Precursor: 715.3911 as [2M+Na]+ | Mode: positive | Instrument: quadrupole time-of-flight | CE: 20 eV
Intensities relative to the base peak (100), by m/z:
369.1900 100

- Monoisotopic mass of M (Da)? 346.2005
- What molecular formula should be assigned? C18H26N4O3
- Assign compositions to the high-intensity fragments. 369.1900 C18H26N4NaO3+
